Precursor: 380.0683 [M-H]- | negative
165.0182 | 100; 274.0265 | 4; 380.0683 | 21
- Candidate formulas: C11H22ClF2N3O3S2 (-0.9 ppm), C11H17Cl2F4N5O (+2.5 ppm), C21H16ClNO4 (-3.2 ppm), C13H18Cl2FN5O3 (-3.9 ppm); 80 CHNOPSFCl formulas within 5 ppm
- Molecular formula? C21H16ClNO4
- Fragment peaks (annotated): 274.0265 C14H9ClNO3-
- Which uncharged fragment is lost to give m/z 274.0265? C7H6O
- Note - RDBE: 14
- Annotated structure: C1Oc2ccc(C(=O)Nc3ccc(Cl)cc3C(O)c3ccccc3)cc2O1
- Chemical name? N-{4-chloro-2-[hydroxy(phenyl)methyl]phenyl}-1,3-benzodioxole-5-carboxamide
- Instrument: Orbitrap ID-X
- Collision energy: NCE 20%
